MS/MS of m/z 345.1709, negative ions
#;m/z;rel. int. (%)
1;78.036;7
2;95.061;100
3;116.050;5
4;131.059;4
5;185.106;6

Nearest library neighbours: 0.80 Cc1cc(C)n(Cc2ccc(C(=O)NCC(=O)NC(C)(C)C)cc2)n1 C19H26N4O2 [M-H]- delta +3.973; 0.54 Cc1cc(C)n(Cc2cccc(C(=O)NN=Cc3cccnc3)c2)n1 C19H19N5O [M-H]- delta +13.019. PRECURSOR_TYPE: [M-H]-. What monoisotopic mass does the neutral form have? 346.1794. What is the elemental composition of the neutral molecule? C21H22N4O. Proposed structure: Cc1cc(C)n(Cc2cccc(C(=O)NC3CC3c3cccnc3)c2)n1. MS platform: Bruker timsTOF Pro 2. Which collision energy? 40 eV. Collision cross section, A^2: 204.1.
